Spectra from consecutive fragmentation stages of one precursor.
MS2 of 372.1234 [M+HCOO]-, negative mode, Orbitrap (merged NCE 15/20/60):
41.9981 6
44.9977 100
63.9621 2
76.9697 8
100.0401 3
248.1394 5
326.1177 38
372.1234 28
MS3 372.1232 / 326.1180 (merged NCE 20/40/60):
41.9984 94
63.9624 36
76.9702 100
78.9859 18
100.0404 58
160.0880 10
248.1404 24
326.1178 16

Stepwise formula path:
C15H22N3O6S-, minus CH2O2 gives C14H20N3O4S-
1. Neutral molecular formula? C14H21N3O4S
2. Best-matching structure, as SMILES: CN(c1cccc(CNC(=O)NC2(C)COC2)c1)S(C)(=O)=O
